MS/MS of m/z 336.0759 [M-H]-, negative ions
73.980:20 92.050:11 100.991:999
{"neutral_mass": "337.0829", "candidate_formulas": "C15H16ClN3O4 (+0.7 ppm), C14H16F4NO2P (-6.8 ppm), C12H20ClN3O4S (-9.3 ppm); 82 CHNOPSFCl formulas within 10 ppm", "formula": "C15H16ClN3O4", "fragments": "100.991 C3H2ClN2-", "smiles": "O=C(O)C1CCCCN1C(=O)c1ccc(Cn2cc(Cl)cn2)o1", "instrument": "Bruker timsTOF Pro 2", "collision_energy": "60 eV", "ccs": "185.0"}
